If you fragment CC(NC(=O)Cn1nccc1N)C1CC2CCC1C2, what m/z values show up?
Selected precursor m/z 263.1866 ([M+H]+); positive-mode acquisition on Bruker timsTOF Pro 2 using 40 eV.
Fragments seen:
m/z,相対強度
67.0548,11
69.0452,3
77.0389,3
79.0548,23
81.0703,100
84.0562,5
95.0861,4
96.0561,83
123.1172,8
124.0507,7
141.0772,22
